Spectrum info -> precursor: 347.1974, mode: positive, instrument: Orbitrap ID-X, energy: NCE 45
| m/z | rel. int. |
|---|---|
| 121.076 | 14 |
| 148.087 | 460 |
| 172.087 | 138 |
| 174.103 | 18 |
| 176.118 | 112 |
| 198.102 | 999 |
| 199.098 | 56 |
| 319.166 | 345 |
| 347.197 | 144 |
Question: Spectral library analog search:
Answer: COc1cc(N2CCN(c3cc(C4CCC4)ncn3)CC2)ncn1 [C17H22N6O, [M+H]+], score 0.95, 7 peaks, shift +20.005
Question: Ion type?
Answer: [M+H]+
Question: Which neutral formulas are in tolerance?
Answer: C16H27FN2O5 (-0.8 ppm), C20H22N6 (-1.4 ppm), C11H28ClFN6O3 (+1.7 ppm); 21 CHNOPSFCl formulas within 5 ppm
Question: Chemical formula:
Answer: C20H22N6
Question: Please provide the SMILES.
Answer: c1ccc2nc(N3CCN(c4cc(C5CCC5)ncn4)CC3)cnc2c1
